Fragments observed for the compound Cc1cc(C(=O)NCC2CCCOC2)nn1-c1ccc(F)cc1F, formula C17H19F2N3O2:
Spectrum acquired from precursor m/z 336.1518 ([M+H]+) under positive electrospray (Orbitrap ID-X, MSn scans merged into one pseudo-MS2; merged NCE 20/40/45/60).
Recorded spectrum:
| m/z | rel. int. | ion |
|---|---|---|
| 239.0627 | 100 |  |
| 336.1517 | 49 | C17H20F2N3O2+ |
| 178.0337 | 29 | C9H4F2N2+ |
| 221.0523 | 12 | C11H7F2N2O+ |
| 152.0306 | 8 |  |
| 125.0197 | 4 |  |
| 220.0682 | 4 | C11H8F2N3+ |
| 81.0698 | 4 | C6H9+ |
| 250.0787 | 4 | C12H10F2N3O+ |
| 166.0463 | 4 |  |
| 151.0227 | 3 |  |
| 234.0839 | 2 | C12H10F2N3+ |
| 193.0573 | 2 | C10H7F2N2+ |
| 173.0511 | 2 | C10H6FN2+ |
